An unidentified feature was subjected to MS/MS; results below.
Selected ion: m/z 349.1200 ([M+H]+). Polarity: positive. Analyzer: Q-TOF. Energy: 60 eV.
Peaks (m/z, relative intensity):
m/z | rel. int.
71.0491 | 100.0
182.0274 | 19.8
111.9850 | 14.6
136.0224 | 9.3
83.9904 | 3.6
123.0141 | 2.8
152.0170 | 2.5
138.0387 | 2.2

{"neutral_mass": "348.1119", "precursor_ion": "C15H20F3N2O2S+", "fragments": "182.0274 C8H8NO2S+; 111.9850 C4H2NOS+; 71.0491 C4H7O+", "formula": "C15H19F3N2O2S", "rdbe": "6", "groups": "amide; thiazole; trifluoromethyl", "smiles": "O=C(NC(C1CCCC1)C(F)(F)F)c1csc(C2CCCO2)n1"}
